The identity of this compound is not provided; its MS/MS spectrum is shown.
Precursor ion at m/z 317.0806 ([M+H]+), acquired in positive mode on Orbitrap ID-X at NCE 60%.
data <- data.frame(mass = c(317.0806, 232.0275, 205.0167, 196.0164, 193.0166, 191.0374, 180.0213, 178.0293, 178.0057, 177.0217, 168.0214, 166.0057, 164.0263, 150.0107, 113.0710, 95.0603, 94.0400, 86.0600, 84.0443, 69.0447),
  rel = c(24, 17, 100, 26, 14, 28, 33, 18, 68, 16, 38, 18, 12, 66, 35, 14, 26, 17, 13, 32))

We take [M+H]+, so the intact neutral weighs 317.0806 - 1.0073 = 316.0733 Da.
Tolerance 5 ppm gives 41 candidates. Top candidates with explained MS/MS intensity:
C7H15Cl2FN8O +1.1 ppm, 96%
C11H14FN4O4P -1.1 ppm, 97%
C15H13ClN4O2 +2.0 ppm, 100%
C14H13N4O3P +2.5 ppm, 100%
C10H14Cl2N8 +4.7 ppm, 85%
Fragments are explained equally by C15H13ClN4O2 and C14H13N4O3P; identified formula C15H13ClN4O2 (+2.0 ppm, RDBE 11).
Identify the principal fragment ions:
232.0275 C11H7ClN3O+, loss of C4H7NO
205.0167 C10H6ClN2O+, loss of C5H8N2O
177.0217 C9H6ClN2+, loss of C6H8N2O2
94.0400 C4H4N3+, loss of C11H10ClNO2
86.0600 C4H8NO+, loss of C11H6ClN3O
Which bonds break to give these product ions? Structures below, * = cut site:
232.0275 *c1ncnc2c1N=Cc1cc(Cl)ccc1O2
86.0600 *N1CCOCC1
It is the C15H13ClN4O2 compound drawn as Clc1ccc2c(c1)C=Nc1c(ncnc1N1CCOCC1)O2.
